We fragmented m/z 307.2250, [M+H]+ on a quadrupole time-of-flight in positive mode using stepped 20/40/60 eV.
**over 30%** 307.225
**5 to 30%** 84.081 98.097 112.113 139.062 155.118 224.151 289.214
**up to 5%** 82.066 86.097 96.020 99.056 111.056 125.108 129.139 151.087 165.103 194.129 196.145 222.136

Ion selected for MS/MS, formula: C15H27N6O+. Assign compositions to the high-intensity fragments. 224.151 C10H18N5O+; 155.118 C8H15N2O+; 139.062 C5H7N4O+; 112.113 C7H14N+; 84.081 C5H10N+. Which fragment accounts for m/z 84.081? C5H10N+. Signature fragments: 84.081 = tetrahydropyridinium (piperidine type). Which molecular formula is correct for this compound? C15H26N6O. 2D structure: CC1CCN(CCNC(=O)c2cnnn2C2CCNCC2)C1.
